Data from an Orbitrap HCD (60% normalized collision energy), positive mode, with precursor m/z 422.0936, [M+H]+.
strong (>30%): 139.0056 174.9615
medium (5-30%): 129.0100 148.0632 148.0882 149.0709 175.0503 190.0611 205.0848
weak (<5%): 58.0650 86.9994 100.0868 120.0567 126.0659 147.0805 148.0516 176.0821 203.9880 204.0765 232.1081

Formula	C19H20ClN3O4S
Smiles	C(C)(C)N(Cc1nc(-c2ccc(OC)cc2)no1)S(=O)(=O)c1ccc(Cl)cc1
